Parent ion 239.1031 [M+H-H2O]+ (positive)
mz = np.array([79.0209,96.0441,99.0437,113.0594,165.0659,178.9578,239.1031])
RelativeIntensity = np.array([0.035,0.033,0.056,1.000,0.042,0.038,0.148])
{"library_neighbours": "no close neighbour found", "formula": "C11H16N2O5", "precursor_ion": "C11H15N2O4+", "smiles": "COCC(C)(CC(=O)O)NC(=O)c1cc(C)on1", "instrument": "Orbitrap ID-X", "collision_energy": "20% (normalized)"}
